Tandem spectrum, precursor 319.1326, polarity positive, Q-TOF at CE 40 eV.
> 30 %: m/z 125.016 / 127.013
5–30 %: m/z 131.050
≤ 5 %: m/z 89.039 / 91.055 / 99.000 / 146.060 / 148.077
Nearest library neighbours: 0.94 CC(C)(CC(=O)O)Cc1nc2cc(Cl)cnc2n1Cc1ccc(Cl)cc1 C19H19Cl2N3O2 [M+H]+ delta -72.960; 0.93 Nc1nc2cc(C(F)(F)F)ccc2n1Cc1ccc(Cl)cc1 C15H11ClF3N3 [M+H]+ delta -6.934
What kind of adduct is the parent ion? [M+H]+
Exact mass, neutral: 318.1247
Which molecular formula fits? C16H19ClN4O
Candidate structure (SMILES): C1(N(Cc2ccccc2Cl)C(=O)c2n[nH]nc2C)CCCC1
